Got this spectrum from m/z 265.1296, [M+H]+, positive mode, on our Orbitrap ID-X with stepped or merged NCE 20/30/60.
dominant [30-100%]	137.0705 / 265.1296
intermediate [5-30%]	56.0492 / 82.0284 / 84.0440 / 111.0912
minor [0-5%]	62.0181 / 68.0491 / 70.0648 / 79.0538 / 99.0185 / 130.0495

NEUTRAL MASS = 264.1222
PRECURSOR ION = C12H17N4O3+
FRAGMENTS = 137.0705 C7H9N2O+; 111.0912 C6H11N2+; 84.0440 C4H6NO+; 82.0284 C4H4NO+; 70.0648 C4H8N+; 56.0492 C3H6N+
FORMULA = C12H16N4O3
RDBE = 7
GROUPS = amide; imide; pyrazole
SMILES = C1(=O)CCC(NC(=O)c2c(C)nn(C)c2C)C(=O)N1
